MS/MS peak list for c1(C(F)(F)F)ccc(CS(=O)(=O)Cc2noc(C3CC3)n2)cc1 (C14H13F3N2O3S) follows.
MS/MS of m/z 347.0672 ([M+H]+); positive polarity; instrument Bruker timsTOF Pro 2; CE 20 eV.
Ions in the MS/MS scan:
69.0340 5; 98.0608 3; 124.0631 2; 159.0423 100; 215.0795 46; 283.1059 33; 347.0676 35
Ion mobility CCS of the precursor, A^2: 166.3
